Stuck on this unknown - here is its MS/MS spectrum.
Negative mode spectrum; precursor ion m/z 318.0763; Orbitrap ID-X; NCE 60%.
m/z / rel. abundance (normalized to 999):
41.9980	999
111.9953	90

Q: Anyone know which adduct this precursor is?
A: [M-H]-
Q: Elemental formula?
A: C14H14ClN5O2
Q: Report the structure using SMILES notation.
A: O=C(NCCCNC(=O)c1cccnc1Cl)c1cnccn1
Q: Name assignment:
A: N-[3-[(2-chloropyridine-3-carbonyl)amino]propyl]pyrazine-2-carboxamide
